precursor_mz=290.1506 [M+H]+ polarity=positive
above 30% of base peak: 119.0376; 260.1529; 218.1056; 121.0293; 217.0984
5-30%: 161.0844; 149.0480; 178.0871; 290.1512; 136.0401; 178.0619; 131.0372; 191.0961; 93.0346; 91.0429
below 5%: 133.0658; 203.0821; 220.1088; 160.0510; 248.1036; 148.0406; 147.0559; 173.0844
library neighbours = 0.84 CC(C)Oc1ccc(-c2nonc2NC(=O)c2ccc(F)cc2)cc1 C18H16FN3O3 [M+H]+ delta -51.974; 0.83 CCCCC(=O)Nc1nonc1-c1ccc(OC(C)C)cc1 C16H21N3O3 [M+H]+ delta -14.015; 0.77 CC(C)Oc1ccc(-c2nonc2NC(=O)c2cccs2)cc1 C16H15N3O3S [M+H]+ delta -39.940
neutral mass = 289.1426
formula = C15H19N3O3
fragments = 220.1088 C11H14N3O2+, 203.0821 C11H11N2O2+, 178.0619 C8H8N3O2+, 133.0658 C9H9O+, 93.0346 C6H5O+
smiles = c1cc(-c2nonc2NC(=O)C(C)C)ccc1OC(C)C
name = 2-methyl-N-{4-[4-(propan-2-yloxy)phenyl]-1,2,5-oxadiazol-3-yl}propanamide
instrument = Bruker timsTOF Pro 2
collision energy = stepped 20/40/60 eV
ccs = 173.1
